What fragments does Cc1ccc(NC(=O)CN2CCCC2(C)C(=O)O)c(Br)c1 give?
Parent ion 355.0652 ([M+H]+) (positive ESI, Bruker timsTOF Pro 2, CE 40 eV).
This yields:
strong (>30%): 309.060 142.087 114.092 96.081
medium (5-30%): 84.081
weak (<5%): 197.992 147.068 124.076
Collision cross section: 172.9
